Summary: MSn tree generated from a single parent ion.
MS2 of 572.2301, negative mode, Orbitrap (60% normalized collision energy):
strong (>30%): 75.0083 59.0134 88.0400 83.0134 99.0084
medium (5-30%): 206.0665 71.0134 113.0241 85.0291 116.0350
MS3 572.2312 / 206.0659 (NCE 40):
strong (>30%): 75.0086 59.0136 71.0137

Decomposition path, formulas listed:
C21H38N3O15-, minus C14H26N2O9 gives C7H12NO6-
Q: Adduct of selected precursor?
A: [M+HCOO]-
Q: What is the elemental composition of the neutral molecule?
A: C20H37N3O13
Q: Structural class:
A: Organooxygen compounds / Carbohydrates and carbohydrate conjugates
Q: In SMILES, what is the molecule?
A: OCC1OC(OC2C(O)C(N)CC(NC)C2O)C2OC3(OC(C(N)CO)C(O)C(O)C3O)OC2C1O
Q: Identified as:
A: hygromycin b
Q: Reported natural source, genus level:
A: Streptomyces
